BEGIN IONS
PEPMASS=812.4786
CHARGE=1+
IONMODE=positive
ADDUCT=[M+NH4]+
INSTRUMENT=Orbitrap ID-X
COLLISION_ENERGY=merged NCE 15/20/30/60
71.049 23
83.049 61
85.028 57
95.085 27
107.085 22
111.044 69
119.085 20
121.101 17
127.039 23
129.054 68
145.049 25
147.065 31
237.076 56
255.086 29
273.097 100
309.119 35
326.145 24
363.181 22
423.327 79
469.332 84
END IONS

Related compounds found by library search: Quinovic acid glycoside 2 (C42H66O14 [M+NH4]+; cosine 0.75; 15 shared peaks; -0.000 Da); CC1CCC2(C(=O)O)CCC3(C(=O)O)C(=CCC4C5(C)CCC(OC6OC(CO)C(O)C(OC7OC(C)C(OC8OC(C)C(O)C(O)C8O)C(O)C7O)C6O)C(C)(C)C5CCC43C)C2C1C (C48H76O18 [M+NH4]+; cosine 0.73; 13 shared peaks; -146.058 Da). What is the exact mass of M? 794.4453. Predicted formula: C42H66O14. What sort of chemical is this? Prenol lipids / Terpene glycosides. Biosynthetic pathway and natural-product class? Terpenoids > Triterpenoids. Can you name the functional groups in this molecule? carboxylic acid; alcohol; glycoside. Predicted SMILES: CC1CCC2(C(=O)O)CCC3(C(=O)O)C(=CCC4C5(C)CCC(OC6OC(C)C(OC7OC(CO)C(O)C(O)C7O)C(O)C6O)C(C)(C)C5CCC43C)C2C1C. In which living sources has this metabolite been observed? Adina rubella.
